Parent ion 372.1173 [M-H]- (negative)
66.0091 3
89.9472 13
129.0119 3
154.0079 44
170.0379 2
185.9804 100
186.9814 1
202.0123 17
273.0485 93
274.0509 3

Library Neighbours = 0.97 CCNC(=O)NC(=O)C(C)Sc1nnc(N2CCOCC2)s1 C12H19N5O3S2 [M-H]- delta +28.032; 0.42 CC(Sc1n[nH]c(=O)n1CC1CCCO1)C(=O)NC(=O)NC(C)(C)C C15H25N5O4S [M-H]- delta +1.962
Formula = C14H23N5O3S2
Fragments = 273.0485 C9H13N4O2S2-; 202.0123 C6H8N3OS2-; 185.9804 C5H4N3OS2-; 154.0079 C5H4N3OS-; 129.0119 C4H5N2OS-
Rdbe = 6
Smiles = CC(Sc1nnc(N2CCOCC2)s1)C(=O)NC(=O)NC(C)(C)C
Instrument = Bruker timsTOF Pro 2
Collision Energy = stepped 20/40/60 eV
Ccs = 191.0
